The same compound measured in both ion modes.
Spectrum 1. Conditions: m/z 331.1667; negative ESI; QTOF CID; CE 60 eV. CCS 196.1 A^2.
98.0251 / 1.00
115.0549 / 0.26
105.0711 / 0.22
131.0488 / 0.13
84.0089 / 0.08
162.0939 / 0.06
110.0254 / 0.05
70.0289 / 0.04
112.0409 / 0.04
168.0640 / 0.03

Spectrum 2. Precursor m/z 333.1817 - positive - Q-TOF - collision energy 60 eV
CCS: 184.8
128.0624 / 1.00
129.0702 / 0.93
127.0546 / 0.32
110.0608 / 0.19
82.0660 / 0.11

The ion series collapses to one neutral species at 332.1740 from 331.1667 as [M-H]-, 332.1744 from 333.1817 as [M+H]+.
Neutral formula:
C18H24N2O4
Label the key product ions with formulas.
from the [M+H]+ precursor, 129.0702 C10H9+, 128.0624 C10H8+, 127.0546 C10H7+, 110.0608 C6H8NO+, 82.0660 C5H8N+
What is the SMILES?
C1c2ccccc2CC1(O)CNC(=O)C1CC(=O)N(CCOC)C1
Compound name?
N-[(2-hydroxy-2,3-dihydro-1H-inden-2-yl)methyl]-1-(2-methoxyethyl)-5-oxopyrrolidine-3-carboxamide
